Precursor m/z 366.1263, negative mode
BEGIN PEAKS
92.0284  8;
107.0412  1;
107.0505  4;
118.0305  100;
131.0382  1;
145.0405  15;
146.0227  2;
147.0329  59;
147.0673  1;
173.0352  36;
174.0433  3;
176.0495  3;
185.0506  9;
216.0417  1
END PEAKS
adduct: [M-H]-
neutral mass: 367.1332
candidate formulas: C13H18FN9OS (-0.9 ppm), C20H18FN3O3 (+1.0 ppm), C11H23FN7O2PS (-5.4 ppm), C15H24F2NO5P (-6.6 ppm); 90 CHNOPSFCl formulas within 10 ppm
formula: C20H18FN3O3
fragments: 173.0352 C9H5N2O2-; 145.0405 C8H5N2O-; 107.0505 C7H7O-
rdbe: 13
groups: amide; methoxy; benzene ring; pyrazole; aryl fluoride
smiles: COc1ccc(-n2cc(O)c(C(=O)NC3(c4cccc(F)c4)CC3)n2)cc1
name: N-[1-(3-fluorophenyl)cyclopropyl]-4-hydroxy-1-(4-methoxyphenyl)-1H-pyrazole-3-carboxamide
instrument: Bruker timsTOF Pro 2
collision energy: 40 eV
ccs: 198.7
